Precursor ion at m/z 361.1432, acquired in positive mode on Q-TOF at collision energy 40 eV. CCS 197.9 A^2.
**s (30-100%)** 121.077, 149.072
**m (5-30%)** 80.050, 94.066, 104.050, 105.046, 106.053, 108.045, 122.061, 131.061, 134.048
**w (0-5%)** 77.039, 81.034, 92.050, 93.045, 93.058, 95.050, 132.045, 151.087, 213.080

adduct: [M+H]+
neutral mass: 360.1353
formula: C18H21ClN4O2
name: (1R,2R)-N-[3-chloro-2-(morpholin-4-yl)phenyl]-2-(1-methyl-1H-pyrazol-4-yl)cyclopropane-1-carboxamide
smiles: Cn1cc(C2CC2C(=O)Nc2cccc(Cl)c2N2CCOCC2)cn1
